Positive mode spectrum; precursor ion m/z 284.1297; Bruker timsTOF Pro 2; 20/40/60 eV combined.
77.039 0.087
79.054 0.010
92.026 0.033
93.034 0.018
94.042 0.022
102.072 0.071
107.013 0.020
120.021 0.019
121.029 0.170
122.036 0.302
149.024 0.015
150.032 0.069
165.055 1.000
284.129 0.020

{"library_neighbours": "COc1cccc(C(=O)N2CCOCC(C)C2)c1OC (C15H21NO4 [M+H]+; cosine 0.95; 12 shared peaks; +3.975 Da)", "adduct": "[M+H]+", "formula": "C14H18FNO4", "fragments": "165.055 C9H9O3+; 122.036 C7H6O2+; 121.029 C7H5O2+; 102.072 C5H9FN+; 77.039 C6H5+", "groups": "amide, alcohol, methoxy, benzene ring, pyrrolidine", "smiles": "COc1cccc(C(=O)N2CC(F)CC2CO)c1OC"}
